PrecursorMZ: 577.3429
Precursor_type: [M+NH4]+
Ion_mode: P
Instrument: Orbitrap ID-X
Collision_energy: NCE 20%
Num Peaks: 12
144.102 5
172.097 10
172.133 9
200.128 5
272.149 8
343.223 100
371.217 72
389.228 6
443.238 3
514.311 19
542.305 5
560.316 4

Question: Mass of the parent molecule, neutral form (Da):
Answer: 559.3105
Question: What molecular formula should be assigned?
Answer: C26H45N3O10
Question: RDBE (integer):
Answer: 6
Question: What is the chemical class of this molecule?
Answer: Depsipeptides
Question: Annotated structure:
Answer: CC(O)C(=O)NC(C(=O)OC(C(=O)NC(C(=O)OC(C)C(=O)NC(C(=O)O)C(C)C)C(C)C)C(C)C)C(C)C
